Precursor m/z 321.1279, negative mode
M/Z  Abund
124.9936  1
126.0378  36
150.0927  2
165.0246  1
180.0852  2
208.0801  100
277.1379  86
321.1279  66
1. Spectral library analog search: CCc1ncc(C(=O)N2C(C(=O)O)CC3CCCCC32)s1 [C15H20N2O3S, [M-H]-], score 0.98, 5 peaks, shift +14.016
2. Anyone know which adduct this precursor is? [M-H]-
3. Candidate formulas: C16H22N2O3S (+0.2 ppm), C14H24FO5P (+2.0 ppm), C18H23ClO3 (+5.0 ppm), C10H22ClF3N4O2 (-9.8 ppm); 46 CHNOPSFCl formulas within 10 ppm
4. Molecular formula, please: C16H22N2O3S
5. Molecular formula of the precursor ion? C16H21N2O3S-
6. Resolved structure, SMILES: CCCc1ncc(C(=O)N2C(C(=O)O)CC3CCCCC32)s1
7. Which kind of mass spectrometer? Bruker timsTOF Pro 2
8. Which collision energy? stepped 20/40/60 eV
9. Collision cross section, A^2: 252.6
